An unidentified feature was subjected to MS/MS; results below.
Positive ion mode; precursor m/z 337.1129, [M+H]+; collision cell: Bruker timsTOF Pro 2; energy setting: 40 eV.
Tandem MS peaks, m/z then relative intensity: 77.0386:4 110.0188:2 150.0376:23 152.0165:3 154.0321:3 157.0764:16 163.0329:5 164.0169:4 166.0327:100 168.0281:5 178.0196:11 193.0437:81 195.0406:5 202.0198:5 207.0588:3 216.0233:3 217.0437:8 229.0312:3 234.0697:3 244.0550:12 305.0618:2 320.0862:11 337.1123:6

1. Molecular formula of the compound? C18H16N4OS
2. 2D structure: c1ccccc1-n1cc(Cc2nc3sc(CC)cc3c(=O)[nH]2)cn1
3. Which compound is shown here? 6-ethyl-2-[(1-phenyl-1H-pyrazol-4-yl)methyl]-3H,4H-thieno[2,3-d]pyrimidin-4-one
